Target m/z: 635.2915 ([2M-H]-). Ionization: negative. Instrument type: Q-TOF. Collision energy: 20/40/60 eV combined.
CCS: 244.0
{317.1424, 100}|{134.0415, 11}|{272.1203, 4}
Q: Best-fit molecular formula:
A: C16H19FN4O2
Q: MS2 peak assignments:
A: 317.1424 C16H18FN4O2-, 272.1203 C15H15FN3O-, 134.0415 C8H5FN-
Q: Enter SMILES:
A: O=C(N)CN1CCC(NC(=O)c2cc3c(F)cccc3[nH]2)CC1
Q: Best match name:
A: N-[1-(carbamoylmethyl)piperidin-4-yl]-4-fluoro-1H-indole-2-carboxamide
